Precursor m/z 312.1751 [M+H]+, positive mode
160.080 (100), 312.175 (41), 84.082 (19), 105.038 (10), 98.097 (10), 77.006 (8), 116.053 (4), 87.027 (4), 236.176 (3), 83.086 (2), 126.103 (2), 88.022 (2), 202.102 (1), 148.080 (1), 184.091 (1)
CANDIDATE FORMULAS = C15H25N3O2S (+3.5 ppm), C14H27ClFNO3 (+4.7 ppm), C14H24F3NO3 (-9.7 ppm); 25 CHNOPSFCl formulas within 10 ppm
FORMULA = C15H25N3O2S
FRAGMENTS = 160.080 C7H14NOS+, 105.038 C4H9OS+, 84.082 C5H10N+
SMILES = CC1(C)CN(Cc2noc(C3CCCCC3)n2)CCS1=O
INSTRUMENT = Bruker timsTOF Pro 2
COLLISION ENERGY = 20/40/60 eV combined
CCS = 172.3
